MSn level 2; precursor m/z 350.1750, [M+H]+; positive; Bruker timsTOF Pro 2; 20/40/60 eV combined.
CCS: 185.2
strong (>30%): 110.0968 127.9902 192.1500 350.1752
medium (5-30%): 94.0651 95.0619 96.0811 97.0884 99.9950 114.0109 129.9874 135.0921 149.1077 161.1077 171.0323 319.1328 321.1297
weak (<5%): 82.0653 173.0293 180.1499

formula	C17H24ClN5O
smiles	CN(CC1CCCN(C)C1c1ccnn1C)C(=O)c1cc(Cl)c[nH]1
